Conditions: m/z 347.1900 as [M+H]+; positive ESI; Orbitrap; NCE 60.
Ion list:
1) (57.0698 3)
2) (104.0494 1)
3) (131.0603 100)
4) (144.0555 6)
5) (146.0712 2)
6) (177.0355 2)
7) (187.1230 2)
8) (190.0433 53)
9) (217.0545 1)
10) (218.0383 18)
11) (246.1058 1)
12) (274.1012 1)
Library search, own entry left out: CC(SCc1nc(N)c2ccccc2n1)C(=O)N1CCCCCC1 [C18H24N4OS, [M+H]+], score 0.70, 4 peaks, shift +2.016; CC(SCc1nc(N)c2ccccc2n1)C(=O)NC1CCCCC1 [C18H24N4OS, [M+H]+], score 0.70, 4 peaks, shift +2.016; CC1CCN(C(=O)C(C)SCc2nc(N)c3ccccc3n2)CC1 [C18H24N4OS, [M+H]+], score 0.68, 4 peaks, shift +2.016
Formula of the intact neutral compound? C18H26N4OS
Major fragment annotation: 218.0383 C10H8N3OS+; 190.0433 C9H8N3S+; 131.0603 C8H7N2+
Calc. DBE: 8
Notes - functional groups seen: amide; thioether; benzene ring; pyrimidine
Resolved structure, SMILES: CCCCNc1nc(SCC(=O)NC(C)CC)nc2ccccc12
